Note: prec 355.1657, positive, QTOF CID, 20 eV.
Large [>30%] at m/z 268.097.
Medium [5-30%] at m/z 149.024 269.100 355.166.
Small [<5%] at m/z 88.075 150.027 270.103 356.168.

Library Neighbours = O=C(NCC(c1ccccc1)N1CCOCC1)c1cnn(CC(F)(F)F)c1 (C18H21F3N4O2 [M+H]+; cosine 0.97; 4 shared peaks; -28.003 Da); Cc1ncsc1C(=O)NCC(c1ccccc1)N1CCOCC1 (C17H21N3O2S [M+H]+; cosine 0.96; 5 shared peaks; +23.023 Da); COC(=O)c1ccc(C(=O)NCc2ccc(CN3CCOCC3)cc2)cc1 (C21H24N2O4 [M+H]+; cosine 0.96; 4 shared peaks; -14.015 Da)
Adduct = [M+H]+
Formula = C20H22N2O4
Fragments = 268.097 C16H14NO3+, 149.024 C8H5O3+
Groups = carboxylic acid, amide, tertiary amine, benzene ring, morpholine
Smiles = O=C(O)c1cccc(C(=O)NCC(c2ccccc2)N2CCOCC2)c1
